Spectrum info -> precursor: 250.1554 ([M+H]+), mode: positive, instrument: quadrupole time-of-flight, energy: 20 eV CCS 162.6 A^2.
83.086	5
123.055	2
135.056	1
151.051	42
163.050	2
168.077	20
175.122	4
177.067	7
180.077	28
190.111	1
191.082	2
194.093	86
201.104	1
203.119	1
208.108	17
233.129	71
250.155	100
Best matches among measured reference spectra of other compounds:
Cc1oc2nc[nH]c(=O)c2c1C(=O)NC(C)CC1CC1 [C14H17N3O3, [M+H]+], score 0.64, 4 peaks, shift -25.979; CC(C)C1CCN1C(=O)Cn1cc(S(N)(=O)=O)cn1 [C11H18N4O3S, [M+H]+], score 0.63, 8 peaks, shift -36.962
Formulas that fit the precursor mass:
C13H19N3O2 (+1.6 ppm), C10H20FN3O3 (-3.0 ppm), C8H20ClN7 (+5.0 ppm), C11H24NO3P (-5.0 ppm), C12H24ClNO2 (-5.8 ppm)
Elemental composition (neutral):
C13H19N3O2
Precursor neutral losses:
H3N (ammonia) to 233.129
SMILES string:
O(C)c1ncc(NC(C)CC2CC2)cc1C(N)=O
